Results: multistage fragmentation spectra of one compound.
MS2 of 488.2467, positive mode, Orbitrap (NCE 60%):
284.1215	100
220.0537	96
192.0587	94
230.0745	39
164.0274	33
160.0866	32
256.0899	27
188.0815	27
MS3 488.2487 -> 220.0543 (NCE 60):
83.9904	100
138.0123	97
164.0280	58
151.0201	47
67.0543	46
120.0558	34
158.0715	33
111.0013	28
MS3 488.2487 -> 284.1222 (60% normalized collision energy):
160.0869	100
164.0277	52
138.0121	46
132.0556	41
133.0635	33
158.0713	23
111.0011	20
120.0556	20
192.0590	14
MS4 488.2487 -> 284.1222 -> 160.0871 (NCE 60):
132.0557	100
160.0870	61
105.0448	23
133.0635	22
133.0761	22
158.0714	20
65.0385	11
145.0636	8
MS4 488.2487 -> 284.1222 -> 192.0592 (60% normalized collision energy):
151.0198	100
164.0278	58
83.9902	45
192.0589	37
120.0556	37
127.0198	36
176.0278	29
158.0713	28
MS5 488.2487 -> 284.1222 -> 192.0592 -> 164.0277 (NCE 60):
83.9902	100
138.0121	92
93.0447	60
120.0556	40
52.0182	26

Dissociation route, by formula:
C28H34N5OS+ -(C18H24N2)-> C10H10N3OS+
C28H34N5OS+ -(C12H16N2O)-> C16H18N3S+ -(C7H8S)-> C9H10N3+
C28H34N5OS+ -(C12H16N2O)-> C16H18N3S+ -(C7H8)-> C9H10N3S+ -(C2H4)-> C7H6N3S+
1. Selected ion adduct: [M+H]+
2. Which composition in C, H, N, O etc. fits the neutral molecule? C28H33N5OS
3. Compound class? Piperazines
4. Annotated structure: Cc1ccc(Sc2nccnc2N2CCCC(C(=O)N3CCN(c4cccc(C)c4)CC3)C2)cc1
5. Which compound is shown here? 2-{3-[4-(3-METHYLPHENYL)PIPERAZINE-1-CARBONYL]PIPERIDIN-1-YL}-3-[(4-METHYLPHENYL)SULFANYL]PYRAZINE
